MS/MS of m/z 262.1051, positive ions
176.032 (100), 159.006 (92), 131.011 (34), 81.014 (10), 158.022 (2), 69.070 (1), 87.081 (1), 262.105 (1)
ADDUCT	[M+H]+
CANDIDATE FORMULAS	C12H14F3NO2 (+0.6 ppm), C10H19N3OS2 (+3.3 ppm), C12H17F2NOS (-7.9 ppm), C18H12FN (+9.4 ppm), C10H13F6N (+10.0 ppm); 21 CHNOPSFCl formulas within 10 ppm
FORMULA	C12H14F3NO2
PRECURSOR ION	C12H15F3NO2+
FRAGMENTS	176.032 C7H5F3NO+; 159.006 C7H2F3O+; 131.011 C6H2F3+
SMILES	CCC(C)(CO)NC(=O)c1cc(F)c(F)cc1F
INSTRUMENT	Bruker timsTOF Pro 2
COLLISION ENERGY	stepped 20/40/60 eV
CCS	151.6
